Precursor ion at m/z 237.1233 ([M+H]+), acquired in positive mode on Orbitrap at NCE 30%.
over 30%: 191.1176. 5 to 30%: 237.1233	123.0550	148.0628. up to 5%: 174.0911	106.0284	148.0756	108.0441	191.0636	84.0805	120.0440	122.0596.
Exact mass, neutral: 236.1161
Which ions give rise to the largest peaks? 191.1176 C11H15N2O+, 148.0628 C8H8N2O+, 123.0550 C6H7N2O+
m/z 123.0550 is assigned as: C6H7N2O+
Which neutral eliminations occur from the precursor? CH2O2 (formic acid (or H2O + CO)) to 191.1176
Assigned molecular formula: C12H16N2O3
Identify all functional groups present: carboxylic acid, amide, pyridine
Enter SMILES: CC(C)C(C)(NC(=O)c1cccnc1)C(=O)O
